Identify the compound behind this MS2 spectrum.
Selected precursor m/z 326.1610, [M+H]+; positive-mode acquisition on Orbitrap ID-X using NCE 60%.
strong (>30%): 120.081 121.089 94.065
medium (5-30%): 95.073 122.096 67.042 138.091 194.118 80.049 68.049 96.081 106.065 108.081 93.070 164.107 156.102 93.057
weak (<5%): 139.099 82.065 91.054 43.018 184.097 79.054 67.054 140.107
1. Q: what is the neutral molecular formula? C16H23NO6
2. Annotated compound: monocrotaline
3. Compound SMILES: CC1C(=O)OC2CCN3CC=C(COC(=O)C(C)(O)C1(C)O)C23
